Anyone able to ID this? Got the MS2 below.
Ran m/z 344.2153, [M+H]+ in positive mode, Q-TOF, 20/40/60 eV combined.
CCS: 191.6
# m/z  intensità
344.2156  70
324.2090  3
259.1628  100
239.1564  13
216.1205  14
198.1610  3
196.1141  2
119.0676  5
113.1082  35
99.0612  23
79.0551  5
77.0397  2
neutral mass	343.2071
precursor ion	C17H28F2N3O2+
fragments	259.1628 C13H21F2N2O+, 113.1082 C6H13N2+, 99.0612 C6H8F+
formula	C17H27F2N3O2
groups	amide, tertiary amine, piperazine
smiles	CC(C(=O)NC1CC1)N1CCN(C(=O)C2CCC(F)(F)CC2)CC1
